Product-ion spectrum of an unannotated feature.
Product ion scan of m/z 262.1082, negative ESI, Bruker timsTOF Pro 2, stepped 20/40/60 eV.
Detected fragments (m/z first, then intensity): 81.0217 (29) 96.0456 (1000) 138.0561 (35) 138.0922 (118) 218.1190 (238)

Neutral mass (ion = [M-H]-): 262.1082 + 1.0073 = 263.1155 Da.
Entry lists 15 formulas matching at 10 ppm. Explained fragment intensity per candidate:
C14H17NO4 -1.1 ppm, 100%
C9H18ClN5O2 +2.2 ppm, 100%
C8H18N5O3P +2.9 ppm, 100%
Rather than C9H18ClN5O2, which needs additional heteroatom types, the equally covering C14H17NO4 is selected (-1.1 ppm, RDBE 7).
Annotated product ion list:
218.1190 C13H16NO2-, loss of carbon dioxide (CO2)
138.0922 C8H12NO-, loss of C6H4O3
138.0561 C7H8NO2-, loss of C7H8O2
96.0456 C5H6NO-, loss of C9H10O3
Matched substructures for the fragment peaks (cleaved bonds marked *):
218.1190 *c1ccc(CNC(=O)CC2CC=CCC2)o1
138.0922 *NC(=O)CC1CC=CCC1
138.0561 *CC(=O)NCc1ccc(*)o1
96.0456 *NCc1ccc(*)o1
What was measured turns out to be O=C(CC1CC=CCC1)NCc1ccc(C(=O)O)o1, i.e. C14H17NO4.
